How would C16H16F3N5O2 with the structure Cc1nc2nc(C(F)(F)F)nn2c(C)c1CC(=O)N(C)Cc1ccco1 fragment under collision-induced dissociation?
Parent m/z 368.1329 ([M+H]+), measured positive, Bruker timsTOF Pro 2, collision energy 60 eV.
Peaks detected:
229.070 999
209.064 889
161.083 781
230.077 510
81.033 501
94.065 146
119.060 124
257.065 118
120.057 105
92.049 95
78.034 94
68.024 84
237.059 77
272.076 73
218.105 59
177.078 30
134.071 28
216.061 27
177.039 26
268.080 21
